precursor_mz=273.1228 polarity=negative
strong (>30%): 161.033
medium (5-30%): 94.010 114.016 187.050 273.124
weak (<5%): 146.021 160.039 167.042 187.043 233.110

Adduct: [M-H]-
Formula: C13H17F3N2O
Smiles: CC(Nc1ccc(C(F)(F)F)cn1)C1CCOCC1
Instrument: Bruker timsTOF Pro 2
Collision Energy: 40 eV
Ccs: 160.8
